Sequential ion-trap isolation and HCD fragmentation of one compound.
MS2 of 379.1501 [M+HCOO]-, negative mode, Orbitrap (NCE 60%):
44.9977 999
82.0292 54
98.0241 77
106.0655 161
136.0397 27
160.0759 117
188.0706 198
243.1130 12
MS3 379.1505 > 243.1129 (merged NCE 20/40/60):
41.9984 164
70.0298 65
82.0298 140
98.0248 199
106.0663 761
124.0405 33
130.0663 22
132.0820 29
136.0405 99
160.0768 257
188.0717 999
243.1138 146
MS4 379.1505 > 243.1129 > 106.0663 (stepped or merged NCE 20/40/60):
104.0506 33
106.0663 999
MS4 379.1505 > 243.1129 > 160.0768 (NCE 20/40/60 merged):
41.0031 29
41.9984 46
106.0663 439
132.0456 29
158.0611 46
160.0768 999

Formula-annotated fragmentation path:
C18H23N2O7- -(C4H8O5)-> C14H15N2O2- -(C7H7NO2)-> C7H8N-
C18H23N2O7- -(C4H8O5)-> C14H15N2O2- -(C4H5NO)-> C10H10NO-
Formula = C17H22N2O5
Smiles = CCOC(=O)CCC(=O)NCC1CN(c2ccc(C)cc2)C(=O)O1
